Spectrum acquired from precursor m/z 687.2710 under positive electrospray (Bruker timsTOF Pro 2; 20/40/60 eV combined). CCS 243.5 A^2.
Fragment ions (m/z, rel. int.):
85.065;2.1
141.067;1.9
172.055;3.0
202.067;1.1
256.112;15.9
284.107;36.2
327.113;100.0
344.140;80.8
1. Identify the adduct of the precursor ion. [2M+H]+
2. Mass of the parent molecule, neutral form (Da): 343.1314
3. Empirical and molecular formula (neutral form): C13H21N5O4S
4. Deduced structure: CC(C)C(Sc1n[nH]c(=O)n1CC1CCCO1)C(=O)NC(N)=O
